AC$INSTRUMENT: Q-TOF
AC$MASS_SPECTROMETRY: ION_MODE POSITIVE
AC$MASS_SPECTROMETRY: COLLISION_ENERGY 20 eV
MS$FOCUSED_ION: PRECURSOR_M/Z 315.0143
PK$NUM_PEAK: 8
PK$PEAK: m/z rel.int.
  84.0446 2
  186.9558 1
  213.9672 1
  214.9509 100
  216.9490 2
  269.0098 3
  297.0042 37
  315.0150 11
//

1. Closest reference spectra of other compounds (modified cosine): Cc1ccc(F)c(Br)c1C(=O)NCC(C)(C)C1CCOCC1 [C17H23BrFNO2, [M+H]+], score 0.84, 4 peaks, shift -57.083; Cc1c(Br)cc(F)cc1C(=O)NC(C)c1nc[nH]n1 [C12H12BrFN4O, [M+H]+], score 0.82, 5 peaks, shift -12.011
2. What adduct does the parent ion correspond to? [M+H]+
3. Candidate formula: C12H12BrFN2O2
4. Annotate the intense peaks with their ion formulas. 297.0042 C12H11BrFN2O+; 214.9509 C8H5BrFO+
5. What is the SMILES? Brc1cc(F)cc(C(=O)NC2CCNC2=O)c1C
